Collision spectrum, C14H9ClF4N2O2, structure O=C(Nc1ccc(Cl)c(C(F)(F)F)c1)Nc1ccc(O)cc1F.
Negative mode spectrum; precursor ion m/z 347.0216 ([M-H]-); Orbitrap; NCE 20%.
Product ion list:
{"peaks": {"347.0228": 6,"327.0161": 100,"193.9991": 18,"152.0153": 80}}
